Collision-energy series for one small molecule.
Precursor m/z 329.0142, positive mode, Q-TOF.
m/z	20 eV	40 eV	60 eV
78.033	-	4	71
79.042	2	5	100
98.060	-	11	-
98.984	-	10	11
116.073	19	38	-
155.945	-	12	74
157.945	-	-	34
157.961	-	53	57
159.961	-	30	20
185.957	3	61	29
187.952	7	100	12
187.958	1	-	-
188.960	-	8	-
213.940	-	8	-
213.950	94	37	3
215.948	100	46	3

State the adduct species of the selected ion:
[M+H]+
Formula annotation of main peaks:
213.950 C7H5BrNO2+, 185.957 C6H5BrNO+, 157.961 C5H5BrN+, 155.945 C5H3BrN+, 116.073 C5H10NO2+, 98.060 C5H8NO+, 79.042 C5H5N+, 78.033 C5H4N+
Candidate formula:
C12H13BrN2O4
Give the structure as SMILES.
O=C(O)C1CCN(C(=O)Cn2cc(Br)ccc2=O)C1
